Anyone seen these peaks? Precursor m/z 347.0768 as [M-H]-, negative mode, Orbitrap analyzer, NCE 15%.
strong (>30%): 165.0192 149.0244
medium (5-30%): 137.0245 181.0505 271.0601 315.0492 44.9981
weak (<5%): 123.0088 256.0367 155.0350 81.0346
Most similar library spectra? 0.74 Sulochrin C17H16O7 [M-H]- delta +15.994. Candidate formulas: C9H11F3N10S (-0.1 ppm), C12H23Cl2FN2O2S (-0.2 ppm), C17H16O8 (-1.3 ppm); 57 CHNOPSFCl formulas within 5 ppm. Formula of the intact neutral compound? C17H16O8. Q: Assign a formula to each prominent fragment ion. 271.0601 C15H11O5-; 181.0505 C9H9O4-; 165.0192 C8H5O4-; 149.0244 C8H5O3-; 137.0245 C7H5O3-; 123.0088 C6H3O3-; 44.9981 CHO2-. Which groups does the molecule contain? carboxylic acid, ester, phenol, methoxy, benzene ring. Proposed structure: COC(=O)c1c(O)cc(C)cc1Oc1c(OC)cc(O)cc1C(=O)O.
